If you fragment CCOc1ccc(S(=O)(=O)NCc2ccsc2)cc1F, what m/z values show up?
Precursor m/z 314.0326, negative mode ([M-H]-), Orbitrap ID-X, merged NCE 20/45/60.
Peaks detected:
m/z         norm. int.  assignment
===================================
63.9619     6           O2S-
64.9697     65          HO2S-
82.9955     5           C4H3S-
110.0169    3           C6H3FO-
111.0246    13          C6H4FO-
125.0277    5
126.0117    8
138.0356    4
173.9683    16          C5H4NO2S2-
188.9896    4           C6H4FNO3S-
203.0178    6           C8H8FO3S-
218.0286    8
220.0233    16
221.0310    10
284.9935    3           C11H8FNO3S2-
314.0331    100         C13H13FNO3S2-
